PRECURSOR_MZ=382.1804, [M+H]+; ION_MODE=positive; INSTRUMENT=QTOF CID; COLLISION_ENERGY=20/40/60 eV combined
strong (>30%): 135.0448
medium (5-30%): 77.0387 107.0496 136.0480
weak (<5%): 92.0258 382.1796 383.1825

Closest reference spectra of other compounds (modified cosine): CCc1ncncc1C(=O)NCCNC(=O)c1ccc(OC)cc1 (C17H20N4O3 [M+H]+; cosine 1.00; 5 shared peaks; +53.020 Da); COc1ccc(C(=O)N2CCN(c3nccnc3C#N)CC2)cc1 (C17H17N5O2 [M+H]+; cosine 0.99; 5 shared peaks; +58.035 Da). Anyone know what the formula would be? C18H27N3O4S. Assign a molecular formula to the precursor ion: C18H28N3O4S+. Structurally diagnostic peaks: 135.0448 = methylenedioxybenzyl or methoxybenzoyl, 77.0387 = phenyl. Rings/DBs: 7. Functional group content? amide; methoxy; sulfonamide; benzene ring; piperidine; piperazine. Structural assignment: COc1ccc(C(=O)N2CCN(S(=O)(=O)N3CCC(C)CC3)CC2)cc1.
